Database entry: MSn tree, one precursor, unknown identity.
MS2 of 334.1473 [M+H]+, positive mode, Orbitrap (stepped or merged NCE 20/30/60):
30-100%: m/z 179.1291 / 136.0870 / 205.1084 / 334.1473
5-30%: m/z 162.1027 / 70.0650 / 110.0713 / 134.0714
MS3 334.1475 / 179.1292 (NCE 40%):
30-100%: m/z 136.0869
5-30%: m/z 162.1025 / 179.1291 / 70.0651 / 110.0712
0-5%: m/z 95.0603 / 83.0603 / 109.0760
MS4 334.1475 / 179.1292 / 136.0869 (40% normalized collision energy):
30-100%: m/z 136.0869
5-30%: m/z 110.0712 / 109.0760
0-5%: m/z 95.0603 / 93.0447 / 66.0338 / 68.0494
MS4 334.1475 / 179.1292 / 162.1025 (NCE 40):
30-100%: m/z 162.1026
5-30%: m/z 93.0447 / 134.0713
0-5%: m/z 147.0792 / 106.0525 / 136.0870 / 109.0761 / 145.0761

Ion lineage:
C16H18F2N5O+, minus C7H3F2NO gives C9H15N4+, minus C2H5N gives C7H10N3+
C16H18F2N5O+, minus C7H3F2NO gives C9H15N4+, minus H3N gives C9H12N3+
1. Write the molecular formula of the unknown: C16H17F2N5O
2. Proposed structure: c1(F)cc(F)cc(NC(=O)N2CCN(c3ccc(C)nn3)CC2)c1
3. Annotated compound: N-(3,5-difluorophenyl)-4-(6-methylpyridazin-3-yl)piperazine-1-carboxamide
